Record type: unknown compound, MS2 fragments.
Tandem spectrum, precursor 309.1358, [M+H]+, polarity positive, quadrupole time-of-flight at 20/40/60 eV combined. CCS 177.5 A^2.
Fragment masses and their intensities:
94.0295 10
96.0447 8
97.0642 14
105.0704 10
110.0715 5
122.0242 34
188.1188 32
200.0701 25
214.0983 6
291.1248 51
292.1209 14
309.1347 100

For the [M+H]+ case the neutral comes to 309.1358 - 1.0073 = 308.1285 Da.
With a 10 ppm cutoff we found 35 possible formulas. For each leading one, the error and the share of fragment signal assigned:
C14H17FN4O3 +0.2 ppm, 93%
C9H18ClFN8O +3.0 ppm, 93%
C17H16N4O2 +3.9 ppm, 93%
Tie-break: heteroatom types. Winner C17H16N4O2 (+3.9 ppm, RDBE 12); runner-up C14H17FN4O3 needs more element kinds.
Annotated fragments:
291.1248 C17H15N4O+, loss of water (H2O)
188.1188 C11H14N3+, loss of C6H3NO2
122.0242 C6H4NO2+, loss of C11H13N3
105.0704 C8H9+, loss of C9H8N4O2
94.0295 C5H4NO+, loss of C12H13N3O
Fragment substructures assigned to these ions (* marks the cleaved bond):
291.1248 *c1ccc(C(=O)Nc2cc(CCc3ccccc3)n[nH]2)cn1
188.1188 *Nc1cc(CCc2ccccc2)n[nH]1
122.0242 *C(=O)c1ccc(O)nc1
105.0704 *CCc1ccccc1
Taken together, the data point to C(=O)(Nc1cc(CCc2ccccc2)n[nH]1)c1ccc(O)nc1 (C17H16N4O2).
